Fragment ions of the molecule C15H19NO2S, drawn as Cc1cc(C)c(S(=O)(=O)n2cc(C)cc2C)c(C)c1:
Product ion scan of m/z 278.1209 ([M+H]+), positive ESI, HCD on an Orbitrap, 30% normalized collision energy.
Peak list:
91.054,3 / 119.085,100 / 137.096,65 / 183.048,4
